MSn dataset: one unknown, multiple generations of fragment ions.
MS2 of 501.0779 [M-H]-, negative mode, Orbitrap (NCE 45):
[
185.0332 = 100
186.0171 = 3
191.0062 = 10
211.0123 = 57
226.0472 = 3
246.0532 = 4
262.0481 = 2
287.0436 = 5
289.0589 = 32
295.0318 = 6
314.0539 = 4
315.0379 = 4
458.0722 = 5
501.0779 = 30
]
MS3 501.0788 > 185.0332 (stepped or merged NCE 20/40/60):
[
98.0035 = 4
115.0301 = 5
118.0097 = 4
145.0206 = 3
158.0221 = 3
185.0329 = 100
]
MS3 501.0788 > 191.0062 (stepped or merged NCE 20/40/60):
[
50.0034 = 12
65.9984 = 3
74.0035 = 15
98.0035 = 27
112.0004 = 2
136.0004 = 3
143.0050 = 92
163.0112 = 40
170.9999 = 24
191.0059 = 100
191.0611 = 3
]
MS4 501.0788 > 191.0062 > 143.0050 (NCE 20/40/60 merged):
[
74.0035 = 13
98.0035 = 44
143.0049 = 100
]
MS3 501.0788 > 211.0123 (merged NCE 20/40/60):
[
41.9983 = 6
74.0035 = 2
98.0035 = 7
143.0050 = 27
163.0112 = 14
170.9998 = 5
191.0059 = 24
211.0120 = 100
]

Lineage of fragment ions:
C24H11F6N4O2- -(C16H7F3N2O2)-> C8H4F3N2-
C24H11F6N4O2- -(C15H10F4N2O)-> C9HF2N2O-
C24H11F6N4O2- -(C15H9F3N2O)-> C9H2F3N2O-
Question: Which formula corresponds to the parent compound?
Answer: C24H12F6N4O2
Question: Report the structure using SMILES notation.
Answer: N#Cc1ccc(NC(=O)c2cccc(C(=O)Nc3ccc(C#N)c(C(F)(F)F)c3)c2)cc1C(F)(F)F
Question: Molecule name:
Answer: DJ-V-159
